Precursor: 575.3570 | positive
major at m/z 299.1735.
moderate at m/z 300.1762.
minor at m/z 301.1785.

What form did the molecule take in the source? [2M+Na]+. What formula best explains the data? C16H24N2O2. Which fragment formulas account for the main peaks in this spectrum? 299.1735 C16H24N2NaO2+. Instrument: Bruker timsTOF Pro 2. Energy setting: 20/40/60 eV combined. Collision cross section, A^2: 241.2.
